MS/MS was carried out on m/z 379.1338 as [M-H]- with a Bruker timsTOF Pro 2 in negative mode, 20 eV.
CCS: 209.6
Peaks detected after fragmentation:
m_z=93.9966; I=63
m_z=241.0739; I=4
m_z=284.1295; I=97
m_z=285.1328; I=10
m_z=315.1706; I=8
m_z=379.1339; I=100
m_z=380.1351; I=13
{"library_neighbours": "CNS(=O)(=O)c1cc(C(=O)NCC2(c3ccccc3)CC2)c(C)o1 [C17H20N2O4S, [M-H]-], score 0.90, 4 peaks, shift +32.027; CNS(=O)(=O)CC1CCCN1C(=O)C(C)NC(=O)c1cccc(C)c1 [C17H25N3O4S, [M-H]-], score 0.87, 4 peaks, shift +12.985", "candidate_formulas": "C18H24N2O5S (+1.3 ppm), C12H25N6O4PS (+4.0 ppm), C20H22F2O5 (-6.5 ppm), C10H27Cl2FN8S (-7.8 ppm), C20H26FO2PS (+9.4 ppm); 120 CHNOPSFCl formulas within 10 ppm", "formula": "C18H24N2O5S", "fragments": "284.1295 C17H18NO3-, 93.9966 CH4NO2S-", "smiles": "CCCOc1ccc(CNC(=O)c2cc(S(=O)(=O)NC)oc2C)c(C)c1"}
